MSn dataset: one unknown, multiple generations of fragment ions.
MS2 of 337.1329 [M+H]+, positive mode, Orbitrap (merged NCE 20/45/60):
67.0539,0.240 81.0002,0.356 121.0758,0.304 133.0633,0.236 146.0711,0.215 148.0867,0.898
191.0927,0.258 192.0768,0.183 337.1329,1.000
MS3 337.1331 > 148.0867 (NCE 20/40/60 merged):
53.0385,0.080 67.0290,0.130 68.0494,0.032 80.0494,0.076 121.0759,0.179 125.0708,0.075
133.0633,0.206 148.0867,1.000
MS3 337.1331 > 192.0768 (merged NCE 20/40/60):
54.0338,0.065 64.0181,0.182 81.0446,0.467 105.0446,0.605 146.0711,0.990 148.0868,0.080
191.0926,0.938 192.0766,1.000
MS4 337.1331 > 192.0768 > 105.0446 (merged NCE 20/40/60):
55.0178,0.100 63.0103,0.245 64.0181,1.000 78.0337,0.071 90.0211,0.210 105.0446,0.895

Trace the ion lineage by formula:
C15H21N4O3S+ -(C7H11NO3S)-> C8H10N3+
Neutral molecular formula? C15H20N4O3S
Which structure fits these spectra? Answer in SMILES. Cc1cc(C(=O)NC(C)C2(S(C)(=O)=O)CC2)n2nc(C)cc2n1
